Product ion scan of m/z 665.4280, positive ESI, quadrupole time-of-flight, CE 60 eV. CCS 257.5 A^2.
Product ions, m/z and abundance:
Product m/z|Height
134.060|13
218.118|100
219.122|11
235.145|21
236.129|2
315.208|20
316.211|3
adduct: [2M+H]+
formula: C19H28N2O3
smiles: Cc1cc(C(=O)NCCC2(O)CCC2)ccc1NC(=O)CC(C)C
